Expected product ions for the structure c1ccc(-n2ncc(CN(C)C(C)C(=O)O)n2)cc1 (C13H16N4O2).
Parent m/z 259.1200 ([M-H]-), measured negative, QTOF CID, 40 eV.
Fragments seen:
strong (>30%): 102.057 [C4H8NO2-] 117.046
medium (5-30%): 92.051 91.042 131.061 77.038 [C6H5-]
